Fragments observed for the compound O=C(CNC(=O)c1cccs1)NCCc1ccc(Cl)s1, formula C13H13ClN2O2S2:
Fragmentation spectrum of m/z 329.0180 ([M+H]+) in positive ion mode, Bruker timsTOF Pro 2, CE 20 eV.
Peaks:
110.9906, 0.74; 140.0169, 0.71; 144.9876, 0.69; 162.0146, 0.70; 168.0120, 1.00; 311.0090, 0.02
